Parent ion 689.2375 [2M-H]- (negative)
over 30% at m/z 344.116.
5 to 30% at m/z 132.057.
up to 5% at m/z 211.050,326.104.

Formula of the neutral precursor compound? C19H15N5O2
Which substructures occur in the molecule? amide; benzene ring; pyridine
Proposed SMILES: Cc1nnc2ccc(C(=O)Nc3cccc(Oc4ccncc4)c3)cn12
Instrument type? Bruker timsTOF Pro 2
Energy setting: stepped 20/40/60 eV
CCS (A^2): 253.3
